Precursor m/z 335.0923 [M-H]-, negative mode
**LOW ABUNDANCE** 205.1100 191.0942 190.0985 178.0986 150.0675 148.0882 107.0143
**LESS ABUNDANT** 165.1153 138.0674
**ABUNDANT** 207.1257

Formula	C15H17ClN4O3
Smiles	c1(NC(C)=O)c[nH]nc1C1CCCN(C(=O)c2ccc(Cl)o2)C1
Instrument	Bruker timsTOF Pro 2
Collision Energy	40 eV
Ccs	178.0
